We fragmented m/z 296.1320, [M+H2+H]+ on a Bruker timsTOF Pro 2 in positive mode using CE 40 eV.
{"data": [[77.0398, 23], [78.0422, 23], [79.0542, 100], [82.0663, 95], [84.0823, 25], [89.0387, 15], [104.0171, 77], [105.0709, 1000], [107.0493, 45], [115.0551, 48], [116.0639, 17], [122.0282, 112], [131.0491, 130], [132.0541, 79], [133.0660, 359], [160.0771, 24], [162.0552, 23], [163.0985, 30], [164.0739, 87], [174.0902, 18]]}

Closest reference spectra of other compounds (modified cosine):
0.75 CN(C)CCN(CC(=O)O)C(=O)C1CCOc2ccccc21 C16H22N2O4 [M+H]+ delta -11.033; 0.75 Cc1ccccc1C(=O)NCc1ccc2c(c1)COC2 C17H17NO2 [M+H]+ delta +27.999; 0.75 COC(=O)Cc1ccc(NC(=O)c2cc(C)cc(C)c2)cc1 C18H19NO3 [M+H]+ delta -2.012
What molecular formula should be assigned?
C15H19NO3S
Top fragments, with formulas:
133.0660 C9H9O+, 131.0491 C9H7O+, 122.0282 C3H8NO2S+, 105.0709 C8H9+, 79.0542 C6H7+
Annotated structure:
c12ccccc1occ2CN1CCC(C)S(=O)(=O)CC1
